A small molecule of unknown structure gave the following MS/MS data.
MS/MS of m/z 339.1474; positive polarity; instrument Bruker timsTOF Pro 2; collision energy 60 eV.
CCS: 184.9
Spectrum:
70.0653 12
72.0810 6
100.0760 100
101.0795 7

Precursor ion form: [M+H]+
What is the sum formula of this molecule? C17H23ClN2O3
Connectivity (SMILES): C1COCCN1CC(=O)Nc1cc(Cl)ccc1OCC1CCC1
